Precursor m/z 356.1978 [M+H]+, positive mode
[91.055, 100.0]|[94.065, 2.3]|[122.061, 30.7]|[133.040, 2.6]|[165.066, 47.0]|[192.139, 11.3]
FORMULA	C20H25N3O3
FRAGMENTS	165.066 C8H9N2O2+, 122.061 C7H8NO+, 91.055 C7H7+
SMILES	C1CCC(CN(Cc2ccccc2)C(=O)NCc2ccc(OC)nc2)O1
NAME	1-benzyl-3-[(6-methoxypyridin-3-yl)methyl]-1-[(oxolan-2-yl)methyl]urea
INSTRUMENT	Bruker timsTOF Pro 2
COLLISION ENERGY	40 eV
CCS	187.1
